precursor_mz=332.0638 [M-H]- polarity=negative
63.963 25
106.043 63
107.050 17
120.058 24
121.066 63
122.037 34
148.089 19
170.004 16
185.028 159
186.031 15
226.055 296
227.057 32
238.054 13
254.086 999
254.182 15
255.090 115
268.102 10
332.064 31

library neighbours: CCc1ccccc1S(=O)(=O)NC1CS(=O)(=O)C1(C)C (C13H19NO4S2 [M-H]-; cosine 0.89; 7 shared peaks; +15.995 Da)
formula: C13H19NO5S2
fragments: 254.086 C12H16NO3S-, 226.055 C10H12NO3S-, 185.028 C8H9O3S-
groups: sulfone; methoxy; sulfonamide; benzene ring
smiles: COc1ccc(S(=O)(=O)NC2CS(=O)(=O)C2(C)C)c(C)c1
instrument: Bruker timsTOF Pro 2
collision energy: stepped 20/40/60 eV
ccs: 173.5
